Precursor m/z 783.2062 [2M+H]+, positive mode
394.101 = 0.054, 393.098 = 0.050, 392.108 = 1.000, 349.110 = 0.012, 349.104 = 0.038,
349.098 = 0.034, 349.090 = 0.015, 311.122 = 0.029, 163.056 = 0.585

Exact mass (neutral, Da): 391.1002
Elemental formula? C18H18FN3O4S
Detected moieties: sulfonamide, urea, benzene ring, aryl fluoride
Translate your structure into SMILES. CC12CC(NC(=O)N1Cc1ccc(S(N)(=O)=O)cc1)c1cc(F)ccc1O2
MS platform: Bruker timsTOF Pro 2
Collision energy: 20/40/60 eV combined
Collision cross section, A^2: 257.7
